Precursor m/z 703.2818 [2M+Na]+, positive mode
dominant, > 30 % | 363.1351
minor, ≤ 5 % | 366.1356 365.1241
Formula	C16H24N2O4S
Precursor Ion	C32H48N4NaO8S2+
Instrument	Bruker timsTOF Pro 2
Collision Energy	40 eV
Ccs	249.8
